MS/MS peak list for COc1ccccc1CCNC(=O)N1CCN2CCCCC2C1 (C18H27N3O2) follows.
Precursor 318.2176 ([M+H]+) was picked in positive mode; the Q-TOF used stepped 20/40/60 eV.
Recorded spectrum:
98.0966:88[C6H12N+] 139.1234:115[C8H15N2+] 141.1391:999[C8H17N2+]
